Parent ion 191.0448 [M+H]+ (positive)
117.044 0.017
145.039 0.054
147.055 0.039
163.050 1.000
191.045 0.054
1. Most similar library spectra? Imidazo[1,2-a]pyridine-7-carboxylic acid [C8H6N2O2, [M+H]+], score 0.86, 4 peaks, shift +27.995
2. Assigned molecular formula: C9H6N2O3
3. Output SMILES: O=C(O)c1ccc2c(=O)[nH]ccc2n1
4. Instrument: Orbitrap ID-X
5. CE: 30% (normalized)
